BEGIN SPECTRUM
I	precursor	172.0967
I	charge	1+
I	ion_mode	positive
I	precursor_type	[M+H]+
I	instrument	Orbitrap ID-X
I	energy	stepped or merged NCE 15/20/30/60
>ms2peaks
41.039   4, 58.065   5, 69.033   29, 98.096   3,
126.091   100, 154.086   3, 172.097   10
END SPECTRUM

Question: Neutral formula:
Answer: C8H13NO3
Question: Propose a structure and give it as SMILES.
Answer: CCC(C(=O)O)N1CCCC1=O
Question: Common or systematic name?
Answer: 2-(2-oxopyrrolidin-1-yl)butanoic Acid
